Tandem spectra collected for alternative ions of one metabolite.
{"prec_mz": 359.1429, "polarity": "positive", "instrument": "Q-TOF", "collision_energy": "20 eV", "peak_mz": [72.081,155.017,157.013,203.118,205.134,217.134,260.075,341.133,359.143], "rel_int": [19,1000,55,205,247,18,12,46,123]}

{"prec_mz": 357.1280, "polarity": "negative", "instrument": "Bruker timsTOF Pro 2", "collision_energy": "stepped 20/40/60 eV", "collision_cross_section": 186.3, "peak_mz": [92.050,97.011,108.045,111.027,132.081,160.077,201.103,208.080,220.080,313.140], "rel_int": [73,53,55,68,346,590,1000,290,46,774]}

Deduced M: 358.1356 from 359.1429 as [M+H]+, 358.1353 from 357.1280 as [M-H]-.
1. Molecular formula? C19H22N2O3S
2. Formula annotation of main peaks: from the [M+H]+ precursor, 341.133 C19H21N2O2S+; 205.134 C12H17N2O+; 203.118 C12H15N2O+; 155.017 C7H7O2S+
3. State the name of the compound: 4-{[ethyl(2-oxo-1-phenylpyrrolidin-3-yl)amino]methyl}-5-methylthiophene-2-carboxylic acid
4. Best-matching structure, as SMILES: CCN(Cc1cc(C(=O)O)sc1C)C1CCN(c2ccccc2)C1=O
